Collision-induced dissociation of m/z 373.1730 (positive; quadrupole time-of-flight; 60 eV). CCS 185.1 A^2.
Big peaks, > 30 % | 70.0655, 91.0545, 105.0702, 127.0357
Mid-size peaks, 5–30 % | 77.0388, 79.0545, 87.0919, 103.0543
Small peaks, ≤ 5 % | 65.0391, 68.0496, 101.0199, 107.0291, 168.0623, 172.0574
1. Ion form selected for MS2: [M+H]+
2. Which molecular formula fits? C21H22F2N2O2
3. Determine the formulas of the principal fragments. 127.0357 C7H5F2+; 105.0702 C8H9+; 103.0543 C8H7+; 91.0545 C7H7+; 87.0919 C4H11N2+; 79.0545 C6H7+; 77.0388 C6H5+; 70.0655 C4H8N+
4. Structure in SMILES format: O=C(Cc1cccc(F)c1F)NC1CCN(C(=O)CCc2ccccc2)C1
